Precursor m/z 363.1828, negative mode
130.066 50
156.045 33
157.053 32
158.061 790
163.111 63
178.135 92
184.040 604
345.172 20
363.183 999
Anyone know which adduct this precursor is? [M-H]-
Monoisotopic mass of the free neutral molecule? 364.1899
Anyone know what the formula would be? C21H24N4O2
Annotated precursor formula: C21H23N4O2-
Which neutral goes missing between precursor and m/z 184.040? C10H17N3
Structure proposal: Cn1nc(C2CCCCC2)cc1NC(=O)Cc1cc2ccccc2[nH]c1=O
Compound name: N-(3-cyclohexyl-1-methyl-1H-pyrazol-5-yl)-2-(2-oxo-1,2-dihydroquinolin-3-yl)acetamide
Which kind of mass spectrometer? Bruker timsTOF Pro 2
Collision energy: 20/40/60 eV combined
CCS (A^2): 200.1
